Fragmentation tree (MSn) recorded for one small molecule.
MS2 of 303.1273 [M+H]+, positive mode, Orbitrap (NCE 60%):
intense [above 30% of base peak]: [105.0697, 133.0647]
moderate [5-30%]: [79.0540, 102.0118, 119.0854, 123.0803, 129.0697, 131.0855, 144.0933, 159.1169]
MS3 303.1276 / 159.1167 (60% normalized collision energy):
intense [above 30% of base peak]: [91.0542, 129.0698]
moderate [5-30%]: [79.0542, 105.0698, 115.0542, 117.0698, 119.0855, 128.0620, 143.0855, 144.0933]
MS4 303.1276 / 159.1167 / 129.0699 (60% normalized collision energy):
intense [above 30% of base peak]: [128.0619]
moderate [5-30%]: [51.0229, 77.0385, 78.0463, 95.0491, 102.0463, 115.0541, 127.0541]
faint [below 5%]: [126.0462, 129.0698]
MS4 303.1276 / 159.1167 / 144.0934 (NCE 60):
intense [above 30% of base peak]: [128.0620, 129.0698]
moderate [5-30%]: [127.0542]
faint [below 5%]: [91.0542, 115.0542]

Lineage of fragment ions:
C15H19N4OS+, minus C3H4N4OS gives C12H15+, minus C2H6 gives C10H9+
C15H19N4OS+, minus C3H4N4OS gives C12H15+, minus CH3 gives C11H12+
What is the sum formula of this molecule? C15H18N4OS. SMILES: C1CCC(c2cc(C)ccc2C)N1C(=O)Nc1cnns1.
